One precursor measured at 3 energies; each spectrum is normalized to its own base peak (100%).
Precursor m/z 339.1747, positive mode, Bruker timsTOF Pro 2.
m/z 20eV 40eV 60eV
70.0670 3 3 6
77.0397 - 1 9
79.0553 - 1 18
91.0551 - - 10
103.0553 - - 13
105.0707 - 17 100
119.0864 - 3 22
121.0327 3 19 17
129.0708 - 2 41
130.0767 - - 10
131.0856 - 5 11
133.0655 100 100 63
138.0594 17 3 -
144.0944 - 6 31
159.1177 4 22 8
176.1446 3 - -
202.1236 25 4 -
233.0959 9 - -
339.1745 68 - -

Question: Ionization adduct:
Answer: [M+H]+
Question: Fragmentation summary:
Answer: 202.1236 C13H16NO+, 159.1177 C12H15+, 144.0944 C11H12+, 138.0594 C4H12NO2S+, 131.0856 C10H11+, 129.0708 C10H9+, 121.0327 C4H9O2S+, 119.0864 C9H11+
Question: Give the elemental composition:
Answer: C17H26N2O3S
Question: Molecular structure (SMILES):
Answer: Cc1cccc(C2CCCN2C(=O)NCCCS(C)(=O)=O)c1C
Question: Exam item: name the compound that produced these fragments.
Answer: 2-(2,3-dimethylphenyl)-N-(3-methanesulfonylpropyl)pyrrolidine-1-carboxamide
